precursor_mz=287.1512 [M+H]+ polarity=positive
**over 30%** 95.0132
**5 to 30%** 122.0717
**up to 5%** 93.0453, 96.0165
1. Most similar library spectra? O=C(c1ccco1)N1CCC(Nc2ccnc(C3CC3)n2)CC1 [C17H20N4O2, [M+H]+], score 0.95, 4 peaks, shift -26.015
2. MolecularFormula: C15H18N4O2
3. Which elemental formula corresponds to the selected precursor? C15H19N4O2+
4. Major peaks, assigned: 122.0717 C6H8N3+; 95.0132 C5H3O2+
5. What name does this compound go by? 1-(furan-3-carbonyl)-4-(6-methylpyridazin-3-yl)-1,4-diazepane
6. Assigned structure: Cc1ccc(N2CCCN(C(=O)c3ccoc3)CC2)nn1
7. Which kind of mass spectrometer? Bruker timsTOF Pro 2
8. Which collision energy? 60 eV
9. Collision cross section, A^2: 159.7
